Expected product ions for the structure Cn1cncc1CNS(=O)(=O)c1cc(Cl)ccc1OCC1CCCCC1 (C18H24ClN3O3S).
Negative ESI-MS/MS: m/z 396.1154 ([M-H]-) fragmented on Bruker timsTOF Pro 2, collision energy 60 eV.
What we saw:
# +++ (> 30 %)
126.996 141.983
# ++ (5–30 %)
125.988 81.046 64.969 190.957 174.962 111.001
# + (≤ 5 %)
91.019 140.998 111.082
